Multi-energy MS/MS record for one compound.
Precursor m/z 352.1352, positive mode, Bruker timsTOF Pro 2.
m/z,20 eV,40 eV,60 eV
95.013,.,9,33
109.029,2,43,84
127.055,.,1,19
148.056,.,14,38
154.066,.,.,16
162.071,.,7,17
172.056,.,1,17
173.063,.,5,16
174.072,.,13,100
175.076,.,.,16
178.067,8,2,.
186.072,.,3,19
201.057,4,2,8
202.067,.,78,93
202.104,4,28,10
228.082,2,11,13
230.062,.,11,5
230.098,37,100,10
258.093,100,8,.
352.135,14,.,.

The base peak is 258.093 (C15H13FNO2+) when the collision energy is low and 174.072 (C11H9FN+) when it is high.
1. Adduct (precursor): [M+H]+
2. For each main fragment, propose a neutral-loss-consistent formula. 258.093 C15H13FNO2+, 230.098 C14H13FNO+, 230.062 C13H9FNO2+, 228.082 C14H11FNO+, 202.104 C13H13FN+, 202.067 C12H9FNO+, 186.072 C12H9FN+, 174.072 C11H9FN+
3. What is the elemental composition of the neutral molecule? C21H18FNO3
4. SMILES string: O=C(c1occc1COc1ccccc1)N1CCCc2ccc(F)cc21
5. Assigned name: 7-fluoro-1-[3-(phenoxymethyl)furan-2-carbonyl]-1,2,3,4-tetrahydroquinoline
